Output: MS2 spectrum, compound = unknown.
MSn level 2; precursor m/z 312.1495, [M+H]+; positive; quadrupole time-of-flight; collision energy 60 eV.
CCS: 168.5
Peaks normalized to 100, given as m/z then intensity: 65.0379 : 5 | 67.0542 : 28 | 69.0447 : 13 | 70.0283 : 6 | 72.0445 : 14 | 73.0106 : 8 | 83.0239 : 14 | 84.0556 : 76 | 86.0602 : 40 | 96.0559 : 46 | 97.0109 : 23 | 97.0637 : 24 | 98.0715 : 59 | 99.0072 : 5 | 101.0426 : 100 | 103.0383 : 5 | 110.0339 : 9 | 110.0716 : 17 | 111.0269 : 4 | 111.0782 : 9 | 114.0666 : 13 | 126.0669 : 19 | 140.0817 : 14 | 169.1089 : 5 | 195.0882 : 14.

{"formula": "C13H21N5O2S", "smiles": "Cn1cnnc1C1CN(C(=O)NCC2CCCS2)CCO1"}
